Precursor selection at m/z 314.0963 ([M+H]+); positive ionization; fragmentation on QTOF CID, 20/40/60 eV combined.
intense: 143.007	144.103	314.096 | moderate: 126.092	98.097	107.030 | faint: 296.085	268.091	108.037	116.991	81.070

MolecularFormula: C15H17ClFNO3
Substructures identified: carboxylic acid, amide, benzene ring, piperidine, aryl fluoride, aryl chloride
What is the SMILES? CC1CCC(C(=O)O)CN1C(=O)Cc1c(F)cccc1Cl
